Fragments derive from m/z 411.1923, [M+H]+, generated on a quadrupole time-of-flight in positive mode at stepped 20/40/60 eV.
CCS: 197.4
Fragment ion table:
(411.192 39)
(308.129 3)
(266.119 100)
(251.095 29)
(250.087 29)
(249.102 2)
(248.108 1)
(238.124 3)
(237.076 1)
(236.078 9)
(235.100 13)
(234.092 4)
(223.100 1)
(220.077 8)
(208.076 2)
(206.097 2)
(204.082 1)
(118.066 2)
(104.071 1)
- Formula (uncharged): C23H26N2O5
- Report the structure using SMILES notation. COc1ccc(-c2[nH]c3ccccc3c2CCC(=O)NC2COCC2O)c(OC)c1
- Can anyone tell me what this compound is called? rac-3-[2-(2,4-dimethoxyphenyl)-1H-indol-3-yl]-N-[(3R,4R)-4-hydroxyoxolan-3-yl]propanamide
